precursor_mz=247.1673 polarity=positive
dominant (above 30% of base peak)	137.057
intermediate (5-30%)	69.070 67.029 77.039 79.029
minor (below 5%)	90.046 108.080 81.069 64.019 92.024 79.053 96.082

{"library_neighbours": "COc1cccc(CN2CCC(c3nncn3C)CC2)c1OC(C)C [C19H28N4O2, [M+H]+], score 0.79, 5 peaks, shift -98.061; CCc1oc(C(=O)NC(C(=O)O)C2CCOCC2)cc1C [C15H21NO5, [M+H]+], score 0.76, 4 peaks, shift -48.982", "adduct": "[M+H]+", "formula": "C12H18N6", "fragments": "137.057 C4H5N6+; 108.080 C7H10N+; 69.070 C5H9+", "smiles": "CC1CCCC(Nc2ccc3nnnn3n2)C1C", "name": "N-(2,3-dimethylcyclohexyl)-[1,2,3,4]tetrazolo[1,5-b]pyridazin-6-amine", "instrument": "Bruker timsTOF Pro 2", "collision_energy": "60 eV", "ccs": "161.9"}
